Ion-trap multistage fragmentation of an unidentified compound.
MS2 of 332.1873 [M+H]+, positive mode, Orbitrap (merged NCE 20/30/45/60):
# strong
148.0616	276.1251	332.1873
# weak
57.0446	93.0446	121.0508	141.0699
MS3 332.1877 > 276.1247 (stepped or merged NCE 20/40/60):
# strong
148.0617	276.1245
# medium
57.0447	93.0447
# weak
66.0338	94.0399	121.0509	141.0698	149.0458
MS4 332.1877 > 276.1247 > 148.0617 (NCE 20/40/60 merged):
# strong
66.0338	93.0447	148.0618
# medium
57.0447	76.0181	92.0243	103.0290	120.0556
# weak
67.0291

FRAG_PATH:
C20H22N5+ -(C4H8)-> C16H14N5+ -(C10H8)-> C6H6N5+
{"formula": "C20H21N5", "smiles": "CC(C)(C)n1nc(Cc2cccc3ccccc23)c2c(N)ncnc21"}
